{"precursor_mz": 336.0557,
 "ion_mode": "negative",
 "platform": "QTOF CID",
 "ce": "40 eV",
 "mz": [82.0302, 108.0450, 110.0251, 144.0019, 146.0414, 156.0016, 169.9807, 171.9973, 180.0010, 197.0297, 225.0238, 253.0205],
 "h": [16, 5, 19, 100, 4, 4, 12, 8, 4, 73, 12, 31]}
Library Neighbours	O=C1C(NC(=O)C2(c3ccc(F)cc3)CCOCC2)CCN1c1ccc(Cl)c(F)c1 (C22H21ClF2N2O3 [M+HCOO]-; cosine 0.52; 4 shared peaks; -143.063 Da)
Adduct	[M-H]-
Candidate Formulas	C15H13ClFN3O3 (+0.1 ppm), C8H12F5N5O2S (-0.6 ppm), C16H11N5O2S (-1.1 ppm), C10H19ClF2NO5P (-8.2 ppm); 92 CHNOPSFCl formulas within 10 ppm
Formula	C15H13ClFN3O3
Rdbe	10
Smiles	Cc1cc(C(=O)NC2CCN(c3ccc(F)c(Cl)c3)C2=O)on1
